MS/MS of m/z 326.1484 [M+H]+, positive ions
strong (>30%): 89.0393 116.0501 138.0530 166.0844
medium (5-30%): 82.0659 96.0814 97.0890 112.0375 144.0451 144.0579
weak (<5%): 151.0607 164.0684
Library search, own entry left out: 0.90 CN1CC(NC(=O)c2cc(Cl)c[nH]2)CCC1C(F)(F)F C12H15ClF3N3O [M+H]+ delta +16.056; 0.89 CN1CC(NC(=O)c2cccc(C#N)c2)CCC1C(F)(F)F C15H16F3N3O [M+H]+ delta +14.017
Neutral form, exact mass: 325.1402
What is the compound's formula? C16H18F3N3O
Annotate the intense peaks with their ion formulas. 166.0844 C7H11F3N+; 138.0530 C5H7F3N+; 97.0890 C6H11N+; 96.0814 C6H10N+; 82.0659 C5H8N+
Structure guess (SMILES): CN1CC(NC(=O)c2cccc(CC#N)c2)CCC1C(F)(F)F
Instrument: Bruker timsTOF Pro 2
Which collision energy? 60 eV
Collision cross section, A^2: 174.7
